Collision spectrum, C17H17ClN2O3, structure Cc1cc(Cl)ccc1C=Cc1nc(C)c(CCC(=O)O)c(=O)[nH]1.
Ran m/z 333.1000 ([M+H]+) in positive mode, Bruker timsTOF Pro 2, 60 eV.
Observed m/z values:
m/z	relative abundance	assignment
68.050	7.3
69.035	14.7
82.066	16.8
96.045	48.4
105.070	7.8
110.060	18.6
115.055	100.0	C9H7+
116.061	61.1	C9H8+
140.051	8.3
141.057	9.4
142.066	41.0
143.073	95.1
149.015	6.9	C9H6Cl+
151.032	28.3	C9H8Cl+
178.042	73.2
